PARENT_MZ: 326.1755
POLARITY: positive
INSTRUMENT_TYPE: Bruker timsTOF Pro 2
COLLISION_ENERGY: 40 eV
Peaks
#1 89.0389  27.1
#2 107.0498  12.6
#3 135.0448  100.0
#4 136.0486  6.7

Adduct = [M+H]+
Neutral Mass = 325.1678
Fragments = 135.0448 C8H7O2+; 107.0498 C7H7O+; 89.0389 C7H5+
Formula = C20H23NO3
Smiles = COc1ccc2c(c1)C(C)CN(C(=O)c1cccc(CO)c1)CC2
Name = [3-(8-methoxy-1-methyl-2,3,4,5-tetrahydro-1H-3-benzazepine-3-carbonyl)phenyl]methanol
